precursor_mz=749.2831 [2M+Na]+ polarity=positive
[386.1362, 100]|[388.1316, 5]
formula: C17H22ClN5O2
instrument: Bruker timsTOF Pro 2
collision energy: 40 eV
ccs: 269.2
